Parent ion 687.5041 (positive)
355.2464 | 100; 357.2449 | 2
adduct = [2M+Na]+
formula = C19H32N4O
instrument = Bruker timsTOF Pro 2
collision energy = 40 eV
ccs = 263.6
